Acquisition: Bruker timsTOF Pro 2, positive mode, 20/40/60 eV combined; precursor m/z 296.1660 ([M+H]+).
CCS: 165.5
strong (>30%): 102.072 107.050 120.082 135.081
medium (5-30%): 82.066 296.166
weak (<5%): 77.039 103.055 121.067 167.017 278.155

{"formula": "C16H22FNO3", "smiles": "CCOc1ccc(CCC(=O)N2CC(F)CC2CO)cc1"}
